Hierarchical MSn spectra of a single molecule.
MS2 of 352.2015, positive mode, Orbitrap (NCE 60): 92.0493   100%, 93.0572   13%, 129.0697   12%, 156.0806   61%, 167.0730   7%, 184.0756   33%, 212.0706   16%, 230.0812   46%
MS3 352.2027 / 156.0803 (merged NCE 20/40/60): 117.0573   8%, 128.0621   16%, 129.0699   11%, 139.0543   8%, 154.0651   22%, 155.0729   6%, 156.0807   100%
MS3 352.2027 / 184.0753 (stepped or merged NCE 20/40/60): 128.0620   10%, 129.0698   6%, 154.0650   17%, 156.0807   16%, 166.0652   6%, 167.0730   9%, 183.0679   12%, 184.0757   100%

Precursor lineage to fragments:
C21H26N3O2+, minus C10H16N2O2 gives C11H10N+
C21H26N3O2+, minus C9H16N2O gives C12H10NO+
adduct: [M+H]+
formula: C21H25N3O2
smiles: O=C(c1cccc(OCc2cccnc2)c1)N1CCC2CNCC2CC1
